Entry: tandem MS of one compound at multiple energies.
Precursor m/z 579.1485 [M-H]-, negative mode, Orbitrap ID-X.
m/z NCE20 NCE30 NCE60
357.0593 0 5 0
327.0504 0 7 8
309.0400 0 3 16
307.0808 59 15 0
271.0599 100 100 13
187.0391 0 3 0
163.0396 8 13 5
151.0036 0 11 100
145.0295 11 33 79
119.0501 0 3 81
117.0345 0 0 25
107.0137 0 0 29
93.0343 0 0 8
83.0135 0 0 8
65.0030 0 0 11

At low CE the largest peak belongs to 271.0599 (C15H11O5-); by high CE, 151.0036 (C7H3O4-) is largest.
formula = C30H28O12
smiles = O=C(C=Cc1ccc(O)cc1)OC1C(O)C(CO)OC(Oc2cc(O)c3c(c2)OC(c2ccc(O)cc2)CC3=O)C1O
name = 7-[3-O-(4-Hydroxycinnamoyl)-beta-D-glucopyranosyloxy]-4',5-dihydroxyflavanone
main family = Euphorbiaceae
